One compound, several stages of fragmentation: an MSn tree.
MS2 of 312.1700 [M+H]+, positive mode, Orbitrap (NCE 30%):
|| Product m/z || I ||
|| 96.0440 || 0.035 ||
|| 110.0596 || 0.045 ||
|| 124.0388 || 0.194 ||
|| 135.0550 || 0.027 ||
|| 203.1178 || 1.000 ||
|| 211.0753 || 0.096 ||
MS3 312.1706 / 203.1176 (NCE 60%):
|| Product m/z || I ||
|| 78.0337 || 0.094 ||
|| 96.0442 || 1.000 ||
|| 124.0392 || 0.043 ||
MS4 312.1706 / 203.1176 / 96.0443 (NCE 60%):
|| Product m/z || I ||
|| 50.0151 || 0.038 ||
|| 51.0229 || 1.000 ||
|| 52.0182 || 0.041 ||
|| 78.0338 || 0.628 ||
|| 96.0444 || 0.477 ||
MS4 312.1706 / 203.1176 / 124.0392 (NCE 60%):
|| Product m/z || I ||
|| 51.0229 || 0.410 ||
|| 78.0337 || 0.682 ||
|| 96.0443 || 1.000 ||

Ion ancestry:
C18H22N3O2+, minus C6H7NO gives C12H15N2O+, minus C7H9N gives C5H6NO+
Composition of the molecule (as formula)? C18H21N3O2. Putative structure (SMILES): Cc1cc(OCC2CCN(C(=O)c3ccccn3)CC2)ccn1.
